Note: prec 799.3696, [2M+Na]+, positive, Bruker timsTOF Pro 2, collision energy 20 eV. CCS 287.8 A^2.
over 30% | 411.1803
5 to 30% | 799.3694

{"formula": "C23H24N4O2"}
